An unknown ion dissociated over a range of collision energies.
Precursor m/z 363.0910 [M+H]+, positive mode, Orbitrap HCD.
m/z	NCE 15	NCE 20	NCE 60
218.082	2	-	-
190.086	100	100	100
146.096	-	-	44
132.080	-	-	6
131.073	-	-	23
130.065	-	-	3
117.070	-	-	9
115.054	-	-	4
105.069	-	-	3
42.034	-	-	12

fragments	190.086 C11H12NO2+; 146.096 C10H12N+; 131.073 C9H9N+; 42.034 C2H4N+
formula	C18H16ClFN2O3
smiles	COC(=O)N1CCc2ccccc2C1C(=O)Nc1ccc(F)c(Cl)c1
